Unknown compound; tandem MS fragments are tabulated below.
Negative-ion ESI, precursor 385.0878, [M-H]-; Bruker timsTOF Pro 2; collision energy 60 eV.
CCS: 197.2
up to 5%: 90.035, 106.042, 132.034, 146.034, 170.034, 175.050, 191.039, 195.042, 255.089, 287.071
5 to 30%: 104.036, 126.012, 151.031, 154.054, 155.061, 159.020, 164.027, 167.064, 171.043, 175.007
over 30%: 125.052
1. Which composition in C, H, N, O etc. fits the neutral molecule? C19H16ClFN4O2
2. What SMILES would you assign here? C(=O)(Nc1cc(NC(C)=O)ccc1F)c1cnn(-c2ccccc2Cl)c1C
